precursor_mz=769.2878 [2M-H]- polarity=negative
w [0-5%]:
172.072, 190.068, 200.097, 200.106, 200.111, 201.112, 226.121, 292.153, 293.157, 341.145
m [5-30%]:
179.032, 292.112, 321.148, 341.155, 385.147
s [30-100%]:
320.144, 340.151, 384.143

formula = C22H21F2NO3
rdbe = 12
smiles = O=C(C1CC1c1cc(F)ccc1F)N1CCC(C(=O)O)(c2ccccc2)CC1
instrument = Bruker timsTOF Pro 2
collision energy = stepped 20/40/60 eV
ccs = 281.3
